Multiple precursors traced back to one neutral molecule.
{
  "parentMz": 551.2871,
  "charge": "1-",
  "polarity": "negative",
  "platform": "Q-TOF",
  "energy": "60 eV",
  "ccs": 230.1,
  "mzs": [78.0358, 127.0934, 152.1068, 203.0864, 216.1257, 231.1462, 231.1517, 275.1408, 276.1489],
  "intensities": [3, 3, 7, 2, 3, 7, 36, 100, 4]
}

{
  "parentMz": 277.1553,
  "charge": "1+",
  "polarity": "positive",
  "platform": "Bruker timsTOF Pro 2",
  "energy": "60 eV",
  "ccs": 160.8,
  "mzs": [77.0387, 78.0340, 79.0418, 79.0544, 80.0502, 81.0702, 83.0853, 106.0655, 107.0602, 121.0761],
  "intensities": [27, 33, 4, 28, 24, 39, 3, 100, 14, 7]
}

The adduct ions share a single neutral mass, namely 276.1472 from 551.2871 as [2M-H]-; 276.1480 from 277.1553 as [M+H]+.
{"formula": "C15H20N2O3", "fragments": "from the [M+H]+ precursor, 106.0655 C7H8N+, 81.0702 C6H9+, 79.0544 C6H7+, 78.0340 C5H4N+, 77.0387 C6H5+", "smiles": "CC(NC(=O)C1CCC(C(=O)O)CC1)c1cccnc1"}
